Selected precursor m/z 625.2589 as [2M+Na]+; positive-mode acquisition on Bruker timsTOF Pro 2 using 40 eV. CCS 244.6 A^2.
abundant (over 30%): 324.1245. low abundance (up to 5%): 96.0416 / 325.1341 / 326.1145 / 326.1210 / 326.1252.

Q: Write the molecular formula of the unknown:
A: C14H23NO4S
Q: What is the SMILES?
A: Cc1cc(C)c(C)c(S(=O)(=O)N(CCO)CCO)c1C
